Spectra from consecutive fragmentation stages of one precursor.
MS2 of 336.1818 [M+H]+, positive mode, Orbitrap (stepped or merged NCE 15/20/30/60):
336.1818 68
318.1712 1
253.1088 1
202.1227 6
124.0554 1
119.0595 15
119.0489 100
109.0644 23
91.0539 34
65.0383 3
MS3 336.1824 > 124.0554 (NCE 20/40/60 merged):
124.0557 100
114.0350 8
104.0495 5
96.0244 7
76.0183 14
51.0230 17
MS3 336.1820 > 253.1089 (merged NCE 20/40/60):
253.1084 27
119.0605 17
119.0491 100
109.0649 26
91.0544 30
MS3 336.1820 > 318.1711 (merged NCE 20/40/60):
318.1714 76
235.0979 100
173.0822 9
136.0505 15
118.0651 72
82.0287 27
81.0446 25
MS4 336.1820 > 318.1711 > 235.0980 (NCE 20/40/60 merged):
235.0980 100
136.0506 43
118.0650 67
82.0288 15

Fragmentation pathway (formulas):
C19H22N5O+ -(H2O)-> C19H20N5+
{"formula": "C19H21N5O", "smiles": "O=C(c1ccc(C)cc1)N1CCC(Nc2ncnn3cccc23)CC1", "name": "1-(4-methylbenzoyl)-N-{pyrrolo[2,1-f][1,2,4]triazin-4-yl}piperidin-4-amine"}
